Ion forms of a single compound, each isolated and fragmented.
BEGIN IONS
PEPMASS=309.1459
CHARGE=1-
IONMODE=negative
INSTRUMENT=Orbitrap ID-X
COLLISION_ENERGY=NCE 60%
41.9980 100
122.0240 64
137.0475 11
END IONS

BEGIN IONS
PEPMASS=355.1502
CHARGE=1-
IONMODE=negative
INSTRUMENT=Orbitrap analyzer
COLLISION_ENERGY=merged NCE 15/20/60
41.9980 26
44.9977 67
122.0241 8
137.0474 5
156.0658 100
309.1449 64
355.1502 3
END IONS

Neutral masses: 310.1532 from 309.1459 as [M-H]-; 310.1520 from 355.1502 as [M+HCOO]-.
Which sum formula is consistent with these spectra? C15H22N2O5. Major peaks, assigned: from the [M-H]- precursor, 41.9980 CNO-. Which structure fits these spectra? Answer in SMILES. COc1ccc(NC(=O)NCC2(O)CCOCC2)c(OC)c1.
